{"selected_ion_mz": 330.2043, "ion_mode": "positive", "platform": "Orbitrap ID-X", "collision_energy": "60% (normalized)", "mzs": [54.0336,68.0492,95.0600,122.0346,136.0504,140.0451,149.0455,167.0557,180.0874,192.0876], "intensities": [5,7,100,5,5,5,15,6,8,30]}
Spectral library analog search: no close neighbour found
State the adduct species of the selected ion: [M+H]+
Best-fit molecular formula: C16H23N7O
What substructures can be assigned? methoxy; pyrazole; pyrimidine
Structure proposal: COc1nc(N(C)Cc2cnn(C)c2)nc2c1cnn2C(C)(C)C
